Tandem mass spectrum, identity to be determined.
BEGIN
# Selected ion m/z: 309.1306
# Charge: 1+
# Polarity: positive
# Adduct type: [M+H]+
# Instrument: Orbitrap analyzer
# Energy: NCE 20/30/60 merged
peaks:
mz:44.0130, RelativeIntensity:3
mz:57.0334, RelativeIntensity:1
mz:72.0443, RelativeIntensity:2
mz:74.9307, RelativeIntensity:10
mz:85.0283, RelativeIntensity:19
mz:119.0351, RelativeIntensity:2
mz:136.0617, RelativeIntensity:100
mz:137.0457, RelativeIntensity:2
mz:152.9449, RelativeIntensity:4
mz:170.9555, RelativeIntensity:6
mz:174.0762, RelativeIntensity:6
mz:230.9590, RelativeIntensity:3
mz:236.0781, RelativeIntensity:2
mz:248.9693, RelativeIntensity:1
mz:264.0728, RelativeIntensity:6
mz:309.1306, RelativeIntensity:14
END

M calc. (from [M+H]+): 309.1306 - 1.0073 = 308.1233 Da
Q: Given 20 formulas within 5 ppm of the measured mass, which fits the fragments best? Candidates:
C12H16N6O4 +0.1 ppm, 86%
C10H18F2N6OS +0.8 ppm, 73%
C13H12N10 -4.3 ppm, 65%
C13H17FN6S +4.5 ppm, 63%
Unlike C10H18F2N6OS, C12H16N6O4 can explain m/z 85.0283, namely as C4H5O2+.
Since C12H16N6O4 explains more fragment intensity than any rival, it was chosen (+0.1 ppm, RDBE 8).
Fragment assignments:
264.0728 C10H10N5O4+, loss of dimethylamine or ethylamine (C2H7N)
174.0762 C7H12NO4+, loss of C5H5N5
136.0617 C5H6N5+, loss of C7H11NO4; protonated adenine
85.0283 C4H5O2+, loss of C8H12N6O2
Fragment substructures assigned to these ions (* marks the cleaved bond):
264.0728 *C(=O)C1OC(n2cnc3c(N)ncnc32)C(O)C1O
174.0762 *C1OC(C(=O)NCC)C(O)C1O
136.0617 *n1cnc2c(N)ncnc21
What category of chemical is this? Purine nucleosides
The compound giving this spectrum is N-ETHYL-5'-CARBOXAMIDO ADENOSINE, C12H16N6O4, SMILES CCNC(=O)C1OC(n2cnc3c(N)ncnc32)C(O)C1O.
